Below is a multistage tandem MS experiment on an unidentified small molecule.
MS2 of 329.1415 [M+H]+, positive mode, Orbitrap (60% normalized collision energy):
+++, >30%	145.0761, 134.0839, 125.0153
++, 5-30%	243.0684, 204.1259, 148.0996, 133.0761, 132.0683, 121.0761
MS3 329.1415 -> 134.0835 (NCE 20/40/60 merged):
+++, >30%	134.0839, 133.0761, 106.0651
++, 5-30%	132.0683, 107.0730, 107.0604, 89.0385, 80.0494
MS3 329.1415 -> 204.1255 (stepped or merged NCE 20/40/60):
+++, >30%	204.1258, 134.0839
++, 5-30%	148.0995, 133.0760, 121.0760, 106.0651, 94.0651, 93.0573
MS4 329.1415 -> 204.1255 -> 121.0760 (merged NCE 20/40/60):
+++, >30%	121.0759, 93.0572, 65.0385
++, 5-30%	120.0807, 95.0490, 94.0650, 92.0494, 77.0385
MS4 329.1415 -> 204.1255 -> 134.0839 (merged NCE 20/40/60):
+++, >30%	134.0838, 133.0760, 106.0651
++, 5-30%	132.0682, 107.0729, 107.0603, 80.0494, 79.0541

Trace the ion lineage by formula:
C19H22ClN2O+ -(C11H12ClO)-> C8H10N2+
C19H22ClN2O+ -(C7H6Cl)-> C12H16N2O+ -(C5H7O)-> C7H9N2+
C19H22ClN2O+ -(C7H6Cl)-> C12H16N2O+ -(C4H6O)-> C8H10N2+
1. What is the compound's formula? C19H21ClN2O
2. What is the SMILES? CC1CCN(c2cc(N)cc(C(=O)c3ccc(Cl)cc3)c2)CC1
